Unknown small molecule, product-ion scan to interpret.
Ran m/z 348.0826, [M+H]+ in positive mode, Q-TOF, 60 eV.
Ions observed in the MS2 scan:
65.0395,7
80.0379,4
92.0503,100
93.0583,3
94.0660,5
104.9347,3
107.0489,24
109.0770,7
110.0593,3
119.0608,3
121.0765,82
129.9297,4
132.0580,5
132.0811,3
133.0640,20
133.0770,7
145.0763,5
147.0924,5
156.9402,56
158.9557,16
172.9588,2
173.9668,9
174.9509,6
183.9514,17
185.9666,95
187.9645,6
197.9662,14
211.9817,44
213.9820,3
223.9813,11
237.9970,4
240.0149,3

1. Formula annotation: C15H18BrN5
2. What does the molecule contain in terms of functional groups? aniline nitrogen; pyridine; pyrrolidine; pyrimidine; aryl bromide
3. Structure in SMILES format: Cc1cccc(NCC2CCN(c3ncc(Br)cn3)C2)n1
